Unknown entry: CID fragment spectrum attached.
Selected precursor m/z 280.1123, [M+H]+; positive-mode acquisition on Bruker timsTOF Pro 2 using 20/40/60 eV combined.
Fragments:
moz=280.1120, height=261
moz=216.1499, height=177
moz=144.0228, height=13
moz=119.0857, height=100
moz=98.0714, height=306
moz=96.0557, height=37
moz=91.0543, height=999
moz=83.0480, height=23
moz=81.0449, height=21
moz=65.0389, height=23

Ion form [M+H]+; neutral M computed as 280.1123 - 1.0073 = 279.1050.
My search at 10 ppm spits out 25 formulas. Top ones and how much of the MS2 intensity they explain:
C10H18FN3O3S -1.0 ppm, 100%
C11H11F2N7 +2.2 ppm, 90%
C11H22NO3PS -2.8 ppm, 100%
C13H17N3O2S +3.1 ppm, 100%
Rather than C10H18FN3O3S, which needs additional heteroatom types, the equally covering C13H17N3O2S is selected (+3.1 ppm, RDBE 7).
Breaking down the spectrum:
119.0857 C9H11+, loss of C4H7N3O2S
98.0714 C4H8N3+, loss of C9H10O2S
96.0557 C4H6N3+, loss of C9H12O2S
91.0543 C7H7+, loss of C6H11N3O2S; benzyl/tropylium
Identified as CC(CS(=O)(=O)Nc1ccnn1C)c1ccccc1 (molecular formula C13H17N3O2S).
